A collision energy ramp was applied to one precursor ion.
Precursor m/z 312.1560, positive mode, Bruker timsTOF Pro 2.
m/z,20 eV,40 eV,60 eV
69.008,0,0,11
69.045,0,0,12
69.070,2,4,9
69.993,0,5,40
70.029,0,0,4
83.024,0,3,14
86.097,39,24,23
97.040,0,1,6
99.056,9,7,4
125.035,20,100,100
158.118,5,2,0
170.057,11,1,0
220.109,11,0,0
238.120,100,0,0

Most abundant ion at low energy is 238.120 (C11H16N3O3+); at high energy it is 125.035 (C5H5N2O2+).
Which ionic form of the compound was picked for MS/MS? [M+H]+
Assigned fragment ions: 238.120 C11H16N3O3+, 220.109 C11H14N3O2+, 170.057 C6H8N3O3+, 125.035 C5H5N2O2+, 86.097 C5H12N+, 83.024 C3H3N2O+, 69.993 C2NO2+, 69.045 C3H5N2+
Q: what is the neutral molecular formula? C14H21N3O5
Connectivity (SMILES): CCOC(=O)C(C)(NC(=O)C(=O)Nc1cc(C)on1)C(C)C
